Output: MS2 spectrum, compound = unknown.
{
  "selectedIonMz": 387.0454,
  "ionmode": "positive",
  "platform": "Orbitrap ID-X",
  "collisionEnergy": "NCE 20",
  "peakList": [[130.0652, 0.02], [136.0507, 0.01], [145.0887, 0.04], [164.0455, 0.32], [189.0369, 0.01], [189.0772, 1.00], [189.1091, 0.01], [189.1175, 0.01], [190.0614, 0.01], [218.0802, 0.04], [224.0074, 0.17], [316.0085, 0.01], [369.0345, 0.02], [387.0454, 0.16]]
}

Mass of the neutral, [M+H]+ basis: 387.0454 - 1.0073 = 386.0381 Da
Allowing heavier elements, C17H15BrN4O2 fits at +0.7 ppm (RDBE 12).
Working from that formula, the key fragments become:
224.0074 C10H11BrN+, loss of C7H5N3O2
218.0802 C10H10N4O2+, loss of C7H6Br
189.0772 C9H9N4O+, loss of C8H7BrO
145.0887 C10H11N+, loss of C7H5BrN3O2
Final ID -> O=C(c1ccc2[nH]cnc2n1)N1CCOC(c2ccc(Br)cc2)C1 | C17H15BrN4O2
